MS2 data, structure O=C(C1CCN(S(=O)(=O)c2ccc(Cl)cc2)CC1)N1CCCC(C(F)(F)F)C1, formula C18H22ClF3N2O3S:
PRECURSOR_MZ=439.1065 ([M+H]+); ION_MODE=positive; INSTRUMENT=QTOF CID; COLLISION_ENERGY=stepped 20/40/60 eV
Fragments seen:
>30% at m/z 111.000, 154.085, 174.962, 203.989, 258.036, 286.030, 439.107.
CCS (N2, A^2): 188.7
